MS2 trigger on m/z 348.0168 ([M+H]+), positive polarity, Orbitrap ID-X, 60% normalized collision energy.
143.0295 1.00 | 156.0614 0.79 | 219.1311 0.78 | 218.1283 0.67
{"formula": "C13H11F2NO4S2"}
